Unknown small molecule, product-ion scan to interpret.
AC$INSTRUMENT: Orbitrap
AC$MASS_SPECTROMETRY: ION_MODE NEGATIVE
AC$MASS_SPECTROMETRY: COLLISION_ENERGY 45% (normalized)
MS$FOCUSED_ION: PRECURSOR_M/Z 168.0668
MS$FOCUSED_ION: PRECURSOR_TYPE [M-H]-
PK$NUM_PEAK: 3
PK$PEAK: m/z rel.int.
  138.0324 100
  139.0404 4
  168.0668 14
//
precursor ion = C8H10NO3-
formula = C8H11NO3
class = Benzenoids / Phenols
name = 5-Hydroxydopamine
smiles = c1(O)c(O)cc(CCN)cc1O
reported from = Vachellia rigidula
